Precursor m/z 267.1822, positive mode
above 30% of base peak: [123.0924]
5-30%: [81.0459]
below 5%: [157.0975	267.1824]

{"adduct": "[M+H]+", "neutral_mass": "266.1743", "formula": "C13H22N4O2", "smiles": "COC1CC(C(N)=O)N(Cc2cnn(C(C)C)c2)C1", "instrument": "Bruker timsTOF Pro 2", "collision_energy": "20 eV", "ccs": "164.4"}
